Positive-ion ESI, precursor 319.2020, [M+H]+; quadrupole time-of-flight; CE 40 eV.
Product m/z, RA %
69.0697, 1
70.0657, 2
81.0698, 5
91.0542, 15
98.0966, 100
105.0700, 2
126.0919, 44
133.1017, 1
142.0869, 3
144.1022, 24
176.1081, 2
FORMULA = C18H26N2O3
FRAGMENTS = 144.1022 C7H14NO2+; 142.0869 C7H12NO2+; 126.0919 C7H12NO+; 98.0966 C6H12N+; 91.0542 C7H7+; 81.0698 C6H9+
RDBE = 7
SMILES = CC1CC(C(=O)O)CN(C(=O)NCC(C)(C)c2ccccc2)C1
NAME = 5-methyl-1-[(2-methyl-2-phenylpropyl)carbamoyl]piperidine-3-carboxylic acid
